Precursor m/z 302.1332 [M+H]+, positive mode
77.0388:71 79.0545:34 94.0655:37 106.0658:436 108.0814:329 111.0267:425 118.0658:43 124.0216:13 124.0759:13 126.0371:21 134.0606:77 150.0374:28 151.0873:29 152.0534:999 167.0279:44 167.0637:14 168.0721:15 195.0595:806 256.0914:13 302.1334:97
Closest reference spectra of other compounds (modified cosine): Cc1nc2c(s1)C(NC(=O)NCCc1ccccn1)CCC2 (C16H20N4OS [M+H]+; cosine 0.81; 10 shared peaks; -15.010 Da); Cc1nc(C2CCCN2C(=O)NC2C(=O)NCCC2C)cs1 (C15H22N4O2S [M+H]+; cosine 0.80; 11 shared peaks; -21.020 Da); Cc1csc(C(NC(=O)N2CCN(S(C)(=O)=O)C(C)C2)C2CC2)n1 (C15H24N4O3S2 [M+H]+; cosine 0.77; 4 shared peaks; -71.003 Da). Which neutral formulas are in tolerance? C13H17F6N (-2.0 ppm), C16H19N3OS (+3.5 ppm), C15H21ClFNO2 (+4.8 ppm), C13H15N7O2 (-9.3 ppm); 31 CHNOPSFCl formulas within 10 ppm. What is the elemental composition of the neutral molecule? C16H19N3OS. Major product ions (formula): 195.0595 C9H11N2OS+; 167.0279 C7H7N2OS+; 152.0534 C8H10NS+; 134.0606 C8H8NO+; 111.0267 C6H7S+; 108.0814 C7H10N+; 106.0658 C7H8N+; 77.0388 C6H5+. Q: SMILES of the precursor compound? Cc1nc2c(s1)C(NC(=O)c1cc(C)c(C)cn1)CCC2. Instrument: Bruker timsTOF Pro 2. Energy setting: 40 eV. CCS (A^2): 176.0.
